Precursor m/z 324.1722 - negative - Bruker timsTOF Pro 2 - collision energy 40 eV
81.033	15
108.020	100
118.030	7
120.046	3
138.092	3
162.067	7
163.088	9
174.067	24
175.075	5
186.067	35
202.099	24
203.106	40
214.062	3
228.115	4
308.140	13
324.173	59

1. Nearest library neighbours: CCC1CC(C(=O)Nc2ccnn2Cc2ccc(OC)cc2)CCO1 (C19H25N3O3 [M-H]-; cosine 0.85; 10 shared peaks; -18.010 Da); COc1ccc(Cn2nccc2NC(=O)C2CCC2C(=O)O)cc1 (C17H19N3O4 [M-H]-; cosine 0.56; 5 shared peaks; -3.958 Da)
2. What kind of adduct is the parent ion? [M-H]-
3. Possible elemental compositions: C19H23N3O2 (+1.4 ppm), C14H26F3N3S (-1.5 ppm), C15H29ClFNO3 (-7.8 ppm); 27 CHNOPSFCl formulas within 10 ppm
4. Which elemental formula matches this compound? C19H23N3O2
5. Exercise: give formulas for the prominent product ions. 308.140 C18H18N3O2-, 202.099 C11H12N3O-, 186.067 C10H8N3O-, 174.067 C9H8N3O-, 108.020 C4H2N3O-
6. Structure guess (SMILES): COc1ccc(Cn2nccc2NC(=O)C2CC3CCC2C3)cc1
